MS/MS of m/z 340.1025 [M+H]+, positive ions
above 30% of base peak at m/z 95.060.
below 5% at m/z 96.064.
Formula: C14H12F3N5O2
Rdbe: 10
Smiles: Cn1ccnc1Cn1c(=O)c2ccc(C(F)(F)F)nc2n(C)c1=O
Instrument: Bruker timsTOF Pro 2
Collision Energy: 60 eV
Ccs: 171.4
